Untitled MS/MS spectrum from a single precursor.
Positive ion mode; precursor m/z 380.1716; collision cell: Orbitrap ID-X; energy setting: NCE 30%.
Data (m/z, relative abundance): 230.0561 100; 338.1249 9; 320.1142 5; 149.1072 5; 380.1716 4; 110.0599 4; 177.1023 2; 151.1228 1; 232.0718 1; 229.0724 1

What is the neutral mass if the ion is [M+H]+? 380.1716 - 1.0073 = 379.1643 Da.
Considering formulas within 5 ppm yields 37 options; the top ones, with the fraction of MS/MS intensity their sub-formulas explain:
C20H21N5O3 -0.3 ppm, 100%
C12H23ClFN9O2 -1.1 ppm, 100%
C17H25ClF3N3O +1.3 ppm, 99%
Tied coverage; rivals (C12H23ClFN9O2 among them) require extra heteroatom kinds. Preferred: C20H21N5O3, -0.3 ppm, RDBE 13.
Fragment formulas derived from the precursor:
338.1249 C17H16N5O3+, loss of propene (C3H6)
320.1142 C17H14N5O2+, loss of C3H8O
230.0561 C11H8N3O3+, loss of C9H14N2
149.1072 C9H13N2+, loss of C11H9N3O3
Fragment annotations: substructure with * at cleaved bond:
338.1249 *n1c(=O)[nH]c(=O)c2cc(C(=O)N(Cc3ccccn3)C(C)C)cnc21
230.0561 *C(=O)c1cnc2c(c1)c(=O)[nH]c(=O)n2C1CC1
149.1072 *N(Cc1ccccn1)C(C)C
Output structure CC(C)N(Cc1ccccn1)C(=O)c1cnc2c(c1)c(=O)[nH]c(=O)n2C1CC1, formula C20H21N5O3.
